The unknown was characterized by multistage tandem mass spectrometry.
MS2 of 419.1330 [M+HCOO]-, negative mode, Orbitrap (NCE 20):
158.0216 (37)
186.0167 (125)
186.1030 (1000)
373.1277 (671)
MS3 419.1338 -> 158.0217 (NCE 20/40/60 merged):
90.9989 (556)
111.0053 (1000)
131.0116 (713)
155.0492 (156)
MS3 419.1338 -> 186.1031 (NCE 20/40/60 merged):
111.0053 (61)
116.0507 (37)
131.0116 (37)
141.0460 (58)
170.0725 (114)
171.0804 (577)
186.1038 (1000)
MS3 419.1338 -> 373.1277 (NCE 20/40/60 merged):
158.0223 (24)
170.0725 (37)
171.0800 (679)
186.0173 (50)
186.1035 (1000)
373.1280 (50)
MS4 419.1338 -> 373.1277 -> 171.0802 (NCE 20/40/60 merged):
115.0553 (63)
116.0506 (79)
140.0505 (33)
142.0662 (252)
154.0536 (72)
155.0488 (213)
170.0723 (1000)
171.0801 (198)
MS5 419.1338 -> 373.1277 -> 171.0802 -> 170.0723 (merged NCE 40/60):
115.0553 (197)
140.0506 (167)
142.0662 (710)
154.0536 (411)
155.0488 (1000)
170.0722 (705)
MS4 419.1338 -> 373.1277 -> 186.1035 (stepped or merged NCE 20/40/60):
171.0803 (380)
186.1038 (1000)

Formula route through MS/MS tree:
C20H18F3N4O3- -(C13H15N3O3)-> C7H3F3N-
C20H18F3N4O3- -(C9H6F3NO3)-> C11H12N3-
C20H18F3N4O3- -(CH2O2)-> C19H16F3N4O- -(C9H7F3NO)-> C10H9N3- -(H)-> C10H8N3-
C20H18F3N4O3- -(CH2O2)-> C19H16F3N4O- -(C8H4F3NO)-> C11H12N3-
formula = C19H17F3N4O
smiles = c1ccc(-c2c(C)nn(C)c2NC(=O)NCc2cc(F)c(F)c(F)c2)cc1
